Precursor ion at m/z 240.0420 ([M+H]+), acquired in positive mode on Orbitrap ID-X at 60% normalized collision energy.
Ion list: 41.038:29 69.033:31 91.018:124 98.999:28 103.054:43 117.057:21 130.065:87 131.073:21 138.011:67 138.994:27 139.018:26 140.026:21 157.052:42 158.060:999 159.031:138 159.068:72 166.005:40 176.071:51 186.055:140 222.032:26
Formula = C11H10ClNO3
Smiles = N1(c2cc(C(=O)O)ccc2Cl)CCCC1=O
